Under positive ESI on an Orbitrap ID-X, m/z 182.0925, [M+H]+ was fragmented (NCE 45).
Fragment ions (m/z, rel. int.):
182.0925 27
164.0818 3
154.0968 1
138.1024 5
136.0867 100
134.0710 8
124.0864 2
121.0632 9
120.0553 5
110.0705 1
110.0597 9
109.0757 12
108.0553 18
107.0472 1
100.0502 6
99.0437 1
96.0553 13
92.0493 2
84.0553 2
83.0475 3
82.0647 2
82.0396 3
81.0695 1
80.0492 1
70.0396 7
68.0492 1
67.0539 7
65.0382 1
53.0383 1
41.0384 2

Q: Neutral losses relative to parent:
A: CH2O2 (formic acid (or H2O + CO)) to 136.0867
Q: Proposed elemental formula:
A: C8H11N3O2
Q: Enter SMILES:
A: C1CC(C(=O)O)CCn2cnnc21
